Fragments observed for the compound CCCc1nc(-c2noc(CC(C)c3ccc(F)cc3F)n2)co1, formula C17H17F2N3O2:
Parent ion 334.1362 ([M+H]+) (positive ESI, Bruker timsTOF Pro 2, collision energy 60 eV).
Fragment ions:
74.0157	3
75.0236	13
83.0246	2
91.0550	3
95.0297	5
101.0391	100
115.0358	4
121.0452	85
127.0358	23
129.0453	13
139.0358	2
141.0514	94
